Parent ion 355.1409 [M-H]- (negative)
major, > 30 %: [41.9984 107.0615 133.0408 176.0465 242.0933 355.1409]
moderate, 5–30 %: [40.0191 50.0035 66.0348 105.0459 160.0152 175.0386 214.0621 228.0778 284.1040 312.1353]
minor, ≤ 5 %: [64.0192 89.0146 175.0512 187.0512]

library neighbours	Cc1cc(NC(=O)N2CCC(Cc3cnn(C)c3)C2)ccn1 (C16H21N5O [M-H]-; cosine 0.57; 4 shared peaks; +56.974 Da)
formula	C18H20N4O4
fragments	312.1353 C17H18N3O3-, 284.1040 C15H14N3O3-, 176.0465 C8H6N3O2-, 175.0386 C8H5N3O2-, 160.0152 C7H2N3O2-, 41.9984 CNO-, 40.0191 C2H2N-
groups	amide, pyridine, pyrimidine
smiles	Cc1cc(C(=O)NC2C3CCOC3C23CCC3)nc2[nH]c(=O)[nH]c(=O)c12
instrument	Orbitrap ID-X, MSn scans merged into one pseudo-MS2
collision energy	merged NCE 20/40/45/60
